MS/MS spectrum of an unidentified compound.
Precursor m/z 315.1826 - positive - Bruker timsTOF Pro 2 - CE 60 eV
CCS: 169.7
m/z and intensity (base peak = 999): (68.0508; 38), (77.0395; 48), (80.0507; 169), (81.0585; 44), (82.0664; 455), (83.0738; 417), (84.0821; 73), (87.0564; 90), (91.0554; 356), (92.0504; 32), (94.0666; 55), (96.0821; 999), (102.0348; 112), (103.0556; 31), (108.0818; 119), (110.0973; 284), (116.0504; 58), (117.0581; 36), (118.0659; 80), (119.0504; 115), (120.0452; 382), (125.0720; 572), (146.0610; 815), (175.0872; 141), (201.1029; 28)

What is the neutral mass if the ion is [M+H]+? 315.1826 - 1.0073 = 314.1753 Da.
With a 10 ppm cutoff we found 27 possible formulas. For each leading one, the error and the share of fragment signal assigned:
C10H22N10S +1.2 ppm, 79%
C17H22N4O2 +3.3 ppm, 100%
C12H23ClN8 +6.1 ppm, 82%
C12H20F2N8 -8.2 ppm, 79%
C10H19FN10O +8.2 ppm, 100%
Candidate C17H22N4O2 preferred (+3.3 ppm, RDBE 9); candidates such as C10H19FN10O achieve the same coverage only with more heteroatom kinds.
The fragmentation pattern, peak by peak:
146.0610 C9H8NO+, loss of C8H15N3O
125.0720 C6H9N2O+, loss of C11H14N2O
120.0452 C7H6NO+, loss of C10H17N3O
110.0973 C7H12N+, loss of C10H11N3O2
96.0821 C6H10N+, loss of C11H13N3O2
91.0554 C7H7+, loss of C10H16N4O2
83.0738 C5H9N+, loss of C12H14N3O2
82.0664 C5H8N+, loss of C12H15N3O2
80.0507 C5H6N+, loss of C12H17N3O2
Observed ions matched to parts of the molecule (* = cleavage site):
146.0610 *CCOc1ccccc1C#N
120.0452 *Oc1ccccc1C#N
110.0973 *CCN1CCC(*)CC1
96.0821 *CN1CCC(*)CC1
The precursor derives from 2-{2-[4-(2-oxoimidazolidin-1-yl)piperidin-1-yl]ethoxy}benzonitrile (C17H22N4O2), SMILES c1ccc(C#N)c(OCCN2CCC(N3CCNC3=O)CC2)c1.
